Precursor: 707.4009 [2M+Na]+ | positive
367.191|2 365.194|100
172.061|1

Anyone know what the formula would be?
C19H26N4O2
MS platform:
Bruker timsTOF Pro 2
Which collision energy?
40 eV
CCS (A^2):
254.3
